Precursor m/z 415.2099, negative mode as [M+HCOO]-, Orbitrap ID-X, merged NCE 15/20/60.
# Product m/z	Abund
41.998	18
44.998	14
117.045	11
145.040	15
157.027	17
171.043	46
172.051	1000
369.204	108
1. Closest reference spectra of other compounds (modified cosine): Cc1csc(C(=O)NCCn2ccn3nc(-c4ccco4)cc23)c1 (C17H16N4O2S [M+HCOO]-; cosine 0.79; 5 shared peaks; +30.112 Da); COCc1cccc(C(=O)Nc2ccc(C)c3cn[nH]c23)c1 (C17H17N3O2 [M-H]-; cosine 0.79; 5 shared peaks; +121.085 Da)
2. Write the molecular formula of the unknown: C19H26N6O2
3. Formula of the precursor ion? C20H27N6O4-
4. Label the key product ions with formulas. 369.204 C19H25N6O2-; 172.051 C9H6N3O-
5. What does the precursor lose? CH2O2 (formic acid from the adduct) to 369.204
6. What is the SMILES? c12[nH]ncc1c(C)ccc2NC(=O)N1CCC(N2CCN(CC)C2=O)CC1
